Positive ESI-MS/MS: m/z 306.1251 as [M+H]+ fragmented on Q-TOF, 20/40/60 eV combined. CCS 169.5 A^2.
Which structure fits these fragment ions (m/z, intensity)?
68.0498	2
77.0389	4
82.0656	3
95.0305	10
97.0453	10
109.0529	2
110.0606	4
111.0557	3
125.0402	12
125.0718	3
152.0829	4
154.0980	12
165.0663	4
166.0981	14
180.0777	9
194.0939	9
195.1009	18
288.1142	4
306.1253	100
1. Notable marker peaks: 77.0389 = phenyl
2. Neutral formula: C15H16FN3O3
3. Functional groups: amide; benzene ring; pyrrolidine; aryl fluoride
4. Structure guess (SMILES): Cc1noc(C2CCN(C(=O)COc3ccccc3F)C2)n1
5. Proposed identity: 2-(2-fluorophenoxy)-1-[3-(3-methyl-1,2,4-oxadiazol-5-yl)pyrrolidin-1-yl]ethan-1-one
